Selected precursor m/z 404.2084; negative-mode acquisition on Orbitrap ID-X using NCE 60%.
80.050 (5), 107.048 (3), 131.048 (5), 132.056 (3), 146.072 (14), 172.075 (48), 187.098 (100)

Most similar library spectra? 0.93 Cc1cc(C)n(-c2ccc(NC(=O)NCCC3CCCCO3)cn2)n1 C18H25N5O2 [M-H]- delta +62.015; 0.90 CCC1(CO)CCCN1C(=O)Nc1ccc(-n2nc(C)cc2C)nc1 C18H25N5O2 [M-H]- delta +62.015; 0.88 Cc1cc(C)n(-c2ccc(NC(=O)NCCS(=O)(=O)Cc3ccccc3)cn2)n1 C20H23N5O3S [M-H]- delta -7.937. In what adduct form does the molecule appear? [M-H]-. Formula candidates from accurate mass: C23H27N5O2 (-2.0 ppm), C12H29F2N7O6 (+2.3 ppm), C17H32ClF4N3O (-3.3 ppm); 35 CHNOPSFCl formulas within 5 ppm. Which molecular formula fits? C23H27N5O2. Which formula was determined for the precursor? C23H26N5O2-. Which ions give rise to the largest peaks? 187.098 C10H11N4-, 172.075 C9H8N4-, 146.072 C8H8N3-, 131.048 C7H5N3-, 80.050 C5H6N-. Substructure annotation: methoxy; urea; benzene ring; pyridine; pyrrolidine; pyrazole. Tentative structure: COc1cccc(CC2CCCN2C(=O)Nc2ccc(-n3nc(C)cc3C)nc2)c1.
